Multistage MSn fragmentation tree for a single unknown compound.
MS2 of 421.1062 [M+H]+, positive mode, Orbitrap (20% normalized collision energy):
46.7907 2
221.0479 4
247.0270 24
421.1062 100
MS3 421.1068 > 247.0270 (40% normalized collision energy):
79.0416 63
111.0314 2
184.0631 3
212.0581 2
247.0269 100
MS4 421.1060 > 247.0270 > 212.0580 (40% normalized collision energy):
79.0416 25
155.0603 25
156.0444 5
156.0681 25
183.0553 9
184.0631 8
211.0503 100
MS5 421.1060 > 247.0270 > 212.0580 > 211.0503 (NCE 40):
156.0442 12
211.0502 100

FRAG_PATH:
C22H18ClN4O3+ -(C10H10N2O)-> C12H8ClN2O2+ -(Cl)-> C12H8N2O2+ -(H)-> C12H7N2O2+
formula: C22H17ClN4O3
smiles: O=C(Cc1nn(C)c(=O)c2ccccc12)Nc1ccc(Oc2ccncc2)c(Cl)c1
